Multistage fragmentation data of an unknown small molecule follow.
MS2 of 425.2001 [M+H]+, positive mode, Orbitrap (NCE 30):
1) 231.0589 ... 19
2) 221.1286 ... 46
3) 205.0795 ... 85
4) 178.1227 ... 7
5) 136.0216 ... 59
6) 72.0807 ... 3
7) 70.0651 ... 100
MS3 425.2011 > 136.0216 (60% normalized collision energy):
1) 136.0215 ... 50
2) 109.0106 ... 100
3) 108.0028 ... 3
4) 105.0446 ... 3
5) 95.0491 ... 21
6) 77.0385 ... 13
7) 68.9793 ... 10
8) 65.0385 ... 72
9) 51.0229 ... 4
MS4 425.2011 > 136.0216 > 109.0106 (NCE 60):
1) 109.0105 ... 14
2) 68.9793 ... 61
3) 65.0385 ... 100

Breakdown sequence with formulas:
C23H29N4O2S+ -(C16H23N3O2)-> C7H6NS+ -(CHN)-> C6H5S+
{"formula": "C23H28N4O2S", "smiles": "CN(C)CCOc1cccc(CNC(=O)N2CCCC2c2nc3ccccc3s2)c1"}
